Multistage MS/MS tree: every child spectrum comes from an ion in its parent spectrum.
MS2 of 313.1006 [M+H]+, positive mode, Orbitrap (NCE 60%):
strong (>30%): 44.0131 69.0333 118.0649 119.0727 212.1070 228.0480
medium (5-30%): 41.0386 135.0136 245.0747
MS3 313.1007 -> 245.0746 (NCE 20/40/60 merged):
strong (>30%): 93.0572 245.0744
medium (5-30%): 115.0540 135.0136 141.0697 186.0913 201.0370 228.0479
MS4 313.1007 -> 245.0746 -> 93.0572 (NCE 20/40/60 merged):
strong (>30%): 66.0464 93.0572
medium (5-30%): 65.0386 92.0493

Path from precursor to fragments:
C17H17N2O2S+ -(C4H4O)-> C13H13N2OS+ -(C7H6NOS)-> C6H7N+
Empirical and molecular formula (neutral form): C17H16N2O2S. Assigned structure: CC1CC(=O)NC(=S)N1c1ccc(Oc2ccccc2)cc1.
